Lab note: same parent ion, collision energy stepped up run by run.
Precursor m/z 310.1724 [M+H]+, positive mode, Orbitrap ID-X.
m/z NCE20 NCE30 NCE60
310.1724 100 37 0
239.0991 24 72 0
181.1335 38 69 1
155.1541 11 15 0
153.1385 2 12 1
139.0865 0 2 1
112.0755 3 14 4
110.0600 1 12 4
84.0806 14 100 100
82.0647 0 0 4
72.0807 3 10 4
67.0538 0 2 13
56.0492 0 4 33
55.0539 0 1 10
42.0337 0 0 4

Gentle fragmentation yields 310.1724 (C16H22F2N3O+) as the main ion, while stronger fragmentation makes 84.0806 (C5H10N+) the main ion.
{"formula": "C16H21F2N3O", "smiles": "O=C(Nc1cc(F)ccc1F)N1CCCC(N2CCCC2)C1"}
